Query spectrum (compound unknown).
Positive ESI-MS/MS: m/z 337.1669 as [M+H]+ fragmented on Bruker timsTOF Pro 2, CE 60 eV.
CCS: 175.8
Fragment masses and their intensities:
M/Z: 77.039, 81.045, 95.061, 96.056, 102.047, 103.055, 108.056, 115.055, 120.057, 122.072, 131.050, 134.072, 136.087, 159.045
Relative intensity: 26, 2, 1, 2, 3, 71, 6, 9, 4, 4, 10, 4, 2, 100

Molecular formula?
C19H20N4O2
Give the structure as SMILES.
Cc1c(C(=O)N2CCCN(c3cccnn3)CC2)oc2ccccc12
